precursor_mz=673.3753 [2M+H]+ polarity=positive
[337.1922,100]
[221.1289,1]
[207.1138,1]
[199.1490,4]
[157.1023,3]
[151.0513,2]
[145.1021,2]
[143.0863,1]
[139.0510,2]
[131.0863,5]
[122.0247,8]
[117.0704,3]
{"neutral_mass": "336.1838", "formula": "C21H24N2O2", "precursor_ion": "C42H49N4O4+", "fragments": "337.1922 C21H25N2O2+, 199.1490 C15H19+, 131.0863 C10H11+, 122.0247 C6H4NO2+", "rdbe": "11", "smiles": "O=C(c1cc[nH]c(=O)c1)N1CCCC2(CCCCc3ccccc32)C1", "instrument": "Bruker timsTOF Pro 2", "collision_energy": "60 eV", "ccs": "255.6"}
